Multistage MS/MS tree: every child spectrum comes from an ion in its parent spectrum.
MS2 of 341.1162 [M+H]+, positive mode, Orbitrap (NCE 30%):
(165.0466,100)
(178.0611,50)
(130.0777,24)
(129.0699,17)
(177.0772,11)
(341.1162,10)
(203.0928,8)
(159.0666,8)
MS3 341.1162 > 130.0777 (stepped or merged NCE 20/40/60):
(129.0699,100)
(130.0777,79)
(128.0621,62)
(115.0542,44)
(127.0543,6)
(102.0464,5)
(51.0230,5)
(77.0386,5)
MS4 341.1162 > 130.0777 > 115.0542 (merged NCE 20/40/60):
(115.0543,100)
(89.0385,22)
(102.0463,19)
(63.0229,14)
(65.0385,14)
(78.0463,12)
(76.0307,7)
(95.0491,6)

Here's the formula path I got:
C18H18ClN4O+ -(C8H8ClN4O)-> C10H10+ -(CH3)-> C9H7+
1. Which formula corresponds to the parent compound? C18H17ClN4O
2. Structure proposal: Cc1nc2nccc(C(=O)NC3CC(c4ccc(Cl)cc4)C3)c2[nH]1
3. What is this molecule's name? 2-methyl-N-[(1r,3r)-3-(4-chlorophenyl)cyclobutyl]-3H-imidazo[4,5-b]pyridine-7-carboxamide
